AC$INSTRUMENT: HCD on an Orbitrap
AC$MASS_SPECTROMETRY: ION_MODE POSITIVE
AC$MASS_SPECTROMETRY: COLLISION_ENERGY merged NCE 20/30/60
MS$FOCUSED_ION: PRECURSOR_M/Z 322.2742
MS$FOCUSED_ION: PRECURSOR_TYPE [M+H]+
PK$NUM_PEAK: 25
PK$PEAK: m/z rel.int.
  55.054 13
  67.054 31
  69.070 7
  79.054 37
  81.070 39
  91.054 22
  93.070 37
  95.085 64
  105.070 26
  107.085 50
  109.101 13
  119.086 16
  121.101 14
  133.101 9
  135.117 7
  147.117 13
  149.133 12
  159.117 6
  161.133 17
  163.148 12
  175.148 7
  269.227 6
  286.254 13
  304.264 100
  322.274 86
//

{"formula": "C20H35NO2", "smiles": "C1(CO)CC(O)CCC1(C)C1CCC2(C)C(=C)CCC2C1CN", "name": "rosiptor"}
